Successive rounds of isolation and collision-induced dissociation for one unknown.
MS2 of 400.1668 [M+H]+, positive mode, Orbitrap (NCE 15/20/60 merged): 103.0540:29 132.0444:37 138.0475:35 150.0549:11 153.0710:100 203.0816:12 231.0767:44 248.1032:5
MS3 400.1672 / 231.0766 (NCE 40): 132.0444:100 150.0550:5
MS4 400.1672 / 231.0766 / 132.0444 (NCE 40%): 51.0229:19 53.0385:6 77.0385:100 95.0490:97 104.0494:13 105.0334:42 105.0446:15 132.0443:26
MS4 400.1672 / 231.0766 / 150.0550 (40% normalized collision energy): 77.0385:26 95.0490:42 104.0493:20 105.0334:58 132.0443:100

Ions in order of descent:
C21H23FN3O4+, minus C9H12FNO gives C12H11N2O3+, minus C4H5NO2 gives C8H6NO+
1. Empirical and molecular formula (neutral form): C21H22FN3O4
2. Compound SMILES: CCn1c(=O)c2ccccc2n(CC(=O)NC(C)c2cc(F)ccc2OC)c1=O
